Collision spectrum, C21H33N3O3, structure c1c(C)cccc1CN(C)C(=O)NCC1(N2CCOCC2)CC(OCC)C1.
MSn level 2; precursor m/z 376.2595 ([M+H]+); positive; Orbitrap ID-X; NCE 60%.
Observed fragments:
strong (>30%): 105.069 [C8H9+]
medium (5-30%): 55.054 [C4H7+] 82.065 [C5H8N+] 83.049 [C5H7O+] 98.060 [C5H8NO+]
weak (<5%): 79.054 [C6H7+] 80.049 [C5H6N+] 81.033 [C5H5O+] 88.075 [C4H10NO+] 108.044 [C6H6NO+] 109.028 126.055
